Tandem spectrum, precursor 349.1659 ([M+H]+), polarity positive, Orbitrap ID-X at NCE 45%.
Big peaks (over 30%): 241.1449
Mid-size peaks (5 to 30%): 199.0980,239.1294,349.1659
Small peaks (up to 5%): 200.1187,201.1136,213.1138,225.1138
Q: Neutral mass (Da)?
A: 348.1586
Q: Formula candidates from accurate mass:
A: C20H20N4O2 (0.0 ppm), C12H21F5N4O2 (+0.4 ppm), C17H21FN4O3 (-3.3 ppm), C15H20F4N4O (+3.7 ppm); 31 CHNOPSFCl formulas within 5 ppm
Q: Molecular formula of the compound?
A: C20H20N4O2
Q: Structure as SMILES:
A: Cc1cc(N(C)CC2COc3ccccc3O2)nc(-c2cccnc2)n1
